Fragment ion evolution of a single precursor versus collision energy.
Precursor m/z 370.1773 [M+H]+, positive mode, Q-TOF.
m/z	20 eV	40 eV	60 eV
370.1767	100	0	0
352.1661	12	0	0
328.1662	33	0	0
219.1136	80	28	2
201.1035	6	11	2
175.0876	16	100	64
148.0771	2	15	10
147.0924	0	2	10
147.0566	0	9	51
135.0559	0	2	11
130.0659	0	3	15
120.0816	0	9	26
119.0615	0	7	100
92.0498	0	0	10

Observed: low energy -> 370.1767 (C20H24N3O4+) base peak; high energy -> 119.0615 (C7H7N2+) base peak.
Formula: C20H23N3O4
Smiles: CCn1c(=O)n(CC(O)COc2ccc(NC(C)=O)cc2)c2ccccc21
